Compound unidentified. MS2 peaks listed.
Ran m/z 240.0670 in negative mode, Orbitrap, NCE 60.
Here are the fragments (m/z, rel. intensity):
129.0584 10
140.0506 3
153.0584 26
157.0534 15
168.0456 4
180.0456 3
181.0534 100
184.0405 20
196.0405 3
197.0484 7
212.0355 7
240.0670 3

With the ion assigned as [M-H]-, the free molecule has mass 240.0670 + 1.0073 = 241.0743.
Searched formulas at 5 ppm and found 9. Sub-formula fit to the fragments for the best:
C6H13ClFN5O2 +0.4 ppm, 78%
C14H11NO3 +1.6 ppm, 100%
C12H13F2NS +2.5 ppm, 24%
Assigned: C14H11NO3; ppm error +1.6; rings + double bonds 10.
Subformula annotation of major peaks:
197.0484 C12H7NO2-, loss of C2H3O
196.0405 C12H6NO2-, loss of C2H4O
181.0534 C12H7NO-, loss of C2H3O2
153.0584 C11H7N-, loss of C3H3O3
So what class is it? Organoheterocyclic compounds / Indoles and derivatives
Which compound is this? Clausine E, C14H11NO3, SMILES c12ccccc1[nH]c1c(O)cc(C(=O)OC)cc12.
